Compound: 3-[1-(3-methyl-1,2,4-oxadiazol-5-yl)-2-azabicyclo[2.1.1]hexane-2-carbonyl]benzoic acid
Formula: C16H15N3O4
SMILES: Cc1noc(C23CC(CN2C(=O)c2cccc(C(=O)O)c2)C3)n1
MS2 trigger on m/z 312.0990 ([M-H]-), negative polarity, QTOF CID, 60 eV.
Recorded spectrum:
77.040 : 0.27, 95.024 : 0.49, 102.034 : 0.60, 116.038 : 0.12, 116.050 : 0.12, 120.046 : 0.10,
122.036 : 0.11, 122.039 : 0.14, 130.051 : 0.10, 135.057 : 0.12, 144.045 : 1.00, 145.041 : 0.34,
158.048 : 0.24, 171.056 : 0.85, 181.077 : 0.09, 183.043 : 0.33, 199.051 : 0.72, 200.058 : 0.13
CCS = 183.4
